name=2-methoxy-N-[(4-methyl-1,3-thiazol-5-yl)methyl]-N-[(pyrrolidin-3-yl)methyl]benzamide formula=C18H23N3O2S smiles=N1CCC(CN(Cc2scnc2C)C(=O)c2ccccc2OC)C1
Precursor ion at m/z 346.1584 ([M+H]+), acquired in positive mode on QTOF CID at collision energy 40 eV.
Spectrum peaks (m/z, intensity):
77.039; 5 | 82.065; 4 | 85.011; 8 | 112.022; 81 | 135.045; 100
235.144; 4
CCS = 179.5
